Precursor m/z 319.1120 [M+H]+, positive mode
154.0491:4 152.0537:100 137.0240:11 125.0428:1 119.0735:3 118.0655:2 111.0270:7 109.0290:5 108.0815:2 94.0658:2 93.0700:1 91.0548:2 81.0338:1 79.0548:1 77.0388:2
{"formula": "C16H18N2O3S", "smiles": "CN(Cc1nc2c(s1)CCCC2)C(=O)c1cc(O)cc(O)c1", "instrument": "Bruker timsTOF Pro 2", "collision_energy": "40 eV", "ccs": "178.8"}
